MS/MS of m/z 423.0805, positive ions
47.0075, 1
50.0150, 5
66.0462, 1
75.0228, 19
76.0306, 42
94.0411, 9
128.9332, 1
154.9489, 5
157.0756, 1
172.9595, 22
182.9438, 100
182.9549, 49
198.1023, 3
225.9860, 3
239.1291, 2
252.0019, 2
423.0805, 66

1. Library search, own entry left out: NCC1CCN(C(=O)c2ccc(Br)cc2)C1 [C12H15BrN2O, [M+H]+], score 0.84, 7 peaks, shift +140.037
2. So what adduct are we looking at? [M+H]+
3. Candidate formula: C21H19BrN4O
4. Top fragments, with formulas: 182.9438 C7H4BrO+, 154.9489 C6H4Br+, 76.0306 C6H4+, 75.0228 C6H3+, 50.0150 C4H2+
5. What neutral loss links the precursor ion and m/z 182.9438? C14H16N4
6. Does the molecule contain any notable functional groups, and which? amide; benzene ring; piperazine; aryl bromide
7. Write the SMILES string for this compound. O=C(c1ccc(Br)cc1)N1CCN(c2ccc(-c3ccccc3)nn2)CC1
8. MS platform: Orbitrap ID-X, MSn scans merged into one pseudo-MS2
9. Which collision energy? NCE 20/40/45/60 merged
